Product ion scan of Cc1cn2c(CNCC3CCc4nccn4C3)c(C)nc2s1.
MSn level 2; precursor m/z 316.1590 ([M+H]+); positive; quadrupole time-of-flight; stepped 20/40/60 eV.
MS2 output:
>30% at m/z 165.048 [C8H9N2S+]; 316.159 [C16H22N5S+].
5-30% at m/z 153.048 [C7H9N2S+]; 164.118 [C9H14N3+].
<5% at m/z 121.077 [C7H9N2+].
CCS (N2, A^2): 167.0
